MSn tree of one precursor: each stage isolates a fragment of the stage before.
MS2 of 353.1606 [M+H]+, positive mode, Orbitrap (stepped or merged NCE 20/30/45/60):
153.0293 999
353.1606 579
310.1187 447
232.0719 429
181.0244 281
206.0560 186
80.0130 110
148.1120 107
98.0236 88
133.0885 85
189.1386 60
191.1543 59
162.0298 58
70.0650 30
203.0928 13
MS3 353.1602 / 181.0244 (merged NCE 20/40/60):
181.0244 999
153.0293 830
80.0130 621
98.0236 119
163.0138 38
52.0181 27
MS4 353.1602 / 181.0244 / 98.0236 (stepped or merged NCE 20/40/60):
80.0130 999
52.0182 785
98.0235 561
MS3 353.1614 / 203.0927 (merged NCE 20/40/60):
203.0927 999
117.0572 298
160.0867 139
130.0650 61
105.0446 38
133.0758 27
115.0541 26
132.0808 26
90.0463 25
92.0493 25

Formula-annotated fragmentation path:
C19H21N4O3+, minus C9H10O2 gives C10H11N4O+
Q: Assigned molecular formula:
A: C19H20N4O3
Q: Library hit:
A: 5-[4-(2,3-dimethylphenyl)piperazine-1-carbonyl]-2H,3H-[1,3]oxazolo[4,5-b]pyridin-2-one
Q: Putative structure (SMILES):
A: Cc1cccc(N2CCN(C(=O)c3ccc4oc(=O)[nH]c4n3)CC2)c1C
